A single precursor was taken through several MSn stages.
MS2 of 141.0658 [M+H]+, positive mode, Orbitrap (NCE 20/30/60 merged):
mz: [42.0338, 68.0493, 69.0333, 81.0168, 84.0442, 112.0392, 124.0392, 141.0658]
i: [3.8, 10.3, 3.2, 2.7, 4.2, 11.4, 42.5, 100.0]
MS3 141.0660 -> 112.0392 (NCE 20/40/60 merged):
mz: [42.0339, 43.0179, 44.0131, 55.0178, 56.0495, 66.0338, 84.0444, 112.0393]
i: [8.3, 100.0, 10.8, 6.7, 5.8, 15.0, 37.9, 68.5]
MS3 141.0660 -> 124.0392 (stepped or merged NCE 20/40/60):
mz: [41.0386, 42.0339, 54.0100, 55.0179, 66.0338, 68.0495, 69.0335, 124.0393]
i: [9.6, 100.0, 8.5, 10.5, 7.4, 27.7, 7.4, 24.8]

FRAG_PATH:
C6H9N2O2+ -(CH3N)-> C5H6NO2+
C6H9N2O2+ -(H3N)-> C6H6NO2+
formula	C6H8N2O2
class	Organonitrogen compounds / Amines
smiles	[nH]1oc2c(c1=O)CCNC2
name	gaboxadol
